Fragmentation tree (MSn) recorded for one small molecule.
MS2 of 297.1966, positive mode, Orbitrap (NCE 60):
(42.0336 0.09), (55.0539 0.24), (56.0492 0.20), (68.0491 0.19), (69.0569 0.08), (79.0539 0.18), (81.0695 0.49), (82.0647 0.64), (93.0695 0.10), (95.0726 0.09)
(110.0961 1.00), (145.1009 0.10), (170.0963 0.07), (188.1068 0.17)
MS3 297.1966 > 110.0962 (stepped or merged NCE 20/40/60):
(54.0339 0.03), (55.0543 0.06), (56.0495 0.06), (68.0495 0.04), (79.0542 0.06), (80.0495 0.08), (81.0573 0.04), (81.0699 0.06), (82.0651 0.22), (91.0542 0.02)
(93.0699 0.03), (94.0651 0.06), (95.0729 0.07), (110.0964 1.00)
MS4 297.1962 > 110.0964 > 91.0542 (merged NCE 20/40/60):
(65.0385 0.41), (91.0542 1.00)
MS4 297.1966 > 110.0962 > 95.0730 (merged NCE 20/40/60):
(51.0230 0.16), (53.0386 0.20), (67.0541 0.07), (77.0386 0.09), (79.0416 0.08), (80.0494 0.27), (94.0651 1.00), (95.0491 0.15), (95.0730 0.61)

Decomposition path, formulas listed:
C19H25N2O+ -(C12H13NO)-> C7H12N+ -(H5N)-> C7H7+
C19H25N2O+ -(C12H13NO)-> C7H12N+ -(CH3)-> C6H9N+
Name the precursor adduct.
[M+H]+
Give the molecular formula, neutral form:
C19H24N2O
Inferred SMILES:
O=C1c2cccc3c2C(CCC3)CN1C1CN2CCC1CC2
What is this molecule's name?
Palonosetron
